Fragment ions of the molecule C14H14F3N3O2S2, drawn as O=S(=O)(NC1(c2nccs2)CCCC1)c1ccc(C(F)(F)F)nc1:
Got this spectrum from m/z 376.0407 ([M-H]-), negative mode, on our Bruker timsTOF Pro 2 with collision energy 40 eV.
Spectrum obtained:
83.9916:999[C3H2NS-] 146.0219:50[C6H3F3N-] 160.0380:159 172.0377:69 207.0739:172 227.0811:618 291.0432:61 376.0414:74[C14H13F3N3O2S2-]
